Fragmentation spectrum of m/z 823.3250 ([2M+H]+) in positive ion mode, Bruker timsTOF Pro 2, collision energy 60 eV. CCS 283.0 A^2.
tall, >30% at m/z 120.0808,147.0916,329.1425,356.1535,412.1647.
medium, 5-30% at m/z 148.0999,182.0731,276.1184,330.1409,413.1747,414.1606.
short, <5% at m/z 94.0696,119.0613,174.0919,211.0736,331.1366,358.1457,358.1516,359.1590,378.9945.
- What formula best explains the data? C20H22ClN7O
- Predicted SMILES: Cc1c(Cl)ccc2c1N(C(=O)C1CCN(c3ccc4nnnn4n3)CC1)CCC2
